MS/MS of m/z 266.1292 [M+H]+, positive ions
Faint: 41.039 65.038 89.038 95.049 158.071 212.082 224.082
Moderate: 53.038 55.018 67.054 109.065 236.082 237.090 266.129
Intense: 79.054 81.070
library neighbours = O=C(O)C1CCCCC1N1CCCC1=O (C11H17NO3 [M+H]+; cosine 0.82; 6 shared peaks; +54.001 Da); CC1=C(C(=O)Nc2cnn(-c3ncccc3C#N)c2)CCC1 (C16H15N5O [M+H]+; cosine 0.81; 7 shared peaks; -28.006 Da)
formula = C16H15N3O
precursor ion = C16H16N3O+
groups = benzene ring, indole
smiles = c1cc(-c2noc(C3CC3C3CC3)n2)c2cc[nH]c2c1
instrument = Orbitrap ID-X, MSn scans merged into one pseudo-MS2
collision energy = merged NCE 15/20/40/60
